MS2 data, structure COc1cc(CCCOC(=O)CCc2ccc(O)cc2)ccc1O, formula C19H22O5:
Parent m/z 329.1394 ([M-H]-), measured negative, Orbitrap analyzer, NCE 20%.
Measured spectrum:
149.0608; 24 [C9H9O2-]
165.0558; 4 [C9H9O3-]
179.0345; 3
179.0712; 59 [C10H11O3-]
223.0970; 11 [C12H15O4-]
329.1374; 100
